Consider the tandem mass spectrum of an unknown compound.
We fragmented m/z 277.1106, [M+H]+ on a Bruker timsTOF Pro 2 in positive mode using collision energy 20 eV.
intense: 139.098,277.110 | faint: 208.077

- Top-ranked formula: C13H13FN4O2
- SMILES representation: n1ncn2c1C(C)N(C(=O)c1cccc(F)c1O)CC2
- Molecule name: 2-fluoro-6-{8-methyl-5H,6H,7H,8H-[1,2,4]triazolo[4,3-a]pyrazine-7-carbonyl}phenol
